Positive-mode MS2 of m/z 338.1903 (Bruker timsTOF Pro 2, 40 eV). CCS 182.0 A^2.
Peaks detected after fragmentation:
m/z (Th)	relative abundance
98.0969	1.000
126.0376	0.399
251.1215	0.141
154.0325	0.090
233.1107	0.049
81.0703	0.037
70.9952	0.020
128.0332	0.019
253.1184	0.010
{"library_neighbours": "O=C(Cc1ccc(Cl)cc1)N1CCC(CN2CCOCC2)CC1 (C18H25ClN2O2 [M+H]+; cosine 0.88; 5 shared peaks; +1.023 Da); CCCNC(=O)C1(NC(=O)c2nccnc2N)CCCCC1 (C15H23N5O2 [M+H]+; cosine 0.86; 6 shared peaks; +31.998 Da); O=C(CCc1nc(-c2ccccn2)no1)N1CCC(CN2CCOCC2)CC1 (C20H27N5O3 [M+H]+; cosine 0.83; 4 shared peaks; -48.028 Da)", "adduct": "[M+H]+", "candidate_formulas": "C14H28FN3O3S (-1.5 ppm), C17H27N3O2S (+1.9 ppm), C16H29ClFNO3 (+3.0 ppm), C22H24FNO (-3.5 ppm), C18H28NO3P (+6.9 ppm); 29 CHNOPSFCl formulas within 10 ppm", "formula": "C17H27N3O2S", "precursor_ion": "C17H28N3O2S+", "fragments": "251.1215 C13H19N2OS+; 126.0376 C6H8NS+; 98.0969 C6H12N+", "groups": "amide; thiazole", "smiles": "CCCNC(=O)C1(NC(=O)Cc2csc(CC)n2)CCCCC1"}
